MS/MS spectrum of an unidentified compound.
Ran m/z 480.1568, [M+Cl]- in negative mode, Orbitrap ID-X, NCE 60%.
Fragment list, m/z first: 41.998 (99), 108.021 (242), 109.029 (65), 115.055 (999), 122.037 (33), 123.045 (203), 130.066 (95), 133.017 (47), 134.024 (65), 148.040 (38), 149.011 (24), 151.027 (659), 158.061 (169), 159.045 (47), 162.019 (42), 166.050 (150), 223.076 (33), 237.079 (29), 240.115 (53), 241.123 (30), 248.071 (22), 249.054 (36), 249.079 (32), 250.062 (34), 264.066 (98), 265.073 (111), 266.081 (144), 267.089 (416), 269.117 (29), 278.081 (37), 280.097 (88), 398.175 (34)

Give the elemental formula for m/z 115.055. C9H7-
Which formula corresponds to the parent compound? C27H27NO5
2D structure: c1ccc(CCOc2cc(C(=O)NC3(C(=O)O)Cc4ccccc4C3)ccc2OC)cc1C
